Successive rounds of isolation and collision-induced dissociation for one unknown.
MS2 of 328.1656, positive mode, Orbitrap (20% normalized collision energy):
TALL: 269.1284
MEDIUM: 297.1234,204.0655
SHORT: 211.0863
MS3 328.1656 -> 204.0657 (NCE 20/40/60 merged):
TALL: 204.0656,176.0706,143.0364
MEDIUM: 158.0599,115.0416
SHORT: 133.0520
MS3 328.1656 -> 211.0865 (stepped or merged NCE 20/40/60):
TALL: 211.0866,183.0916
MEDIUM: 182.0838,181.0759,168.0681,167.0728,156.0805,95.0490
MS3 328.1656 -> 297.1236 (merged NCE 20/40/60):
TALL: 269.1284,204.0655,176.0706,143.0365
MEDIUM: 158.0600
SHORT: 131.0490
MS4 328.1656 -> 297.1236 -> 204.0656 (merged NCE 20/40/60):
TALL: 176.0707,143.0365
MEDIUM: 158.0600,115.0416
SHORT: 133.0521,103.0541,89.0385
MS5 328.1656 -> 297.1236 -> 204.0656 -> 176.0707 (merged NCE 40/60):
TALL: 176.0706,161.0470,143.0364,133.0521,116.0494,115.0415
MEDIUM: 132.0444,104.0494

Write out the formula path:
C18H22N3O3+ -(C5H11NO2)-> C13H11N2O+
C18H22N3O3+ -(CH5N)-> C17H17N2O3+
Selected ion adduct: [M+H]+. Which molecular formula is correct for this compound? C18H21N3O3. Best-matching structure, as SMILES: CNC(=O)C1(NC(=O)c2cc3ccccc3c(OC)n2)CCCC1.
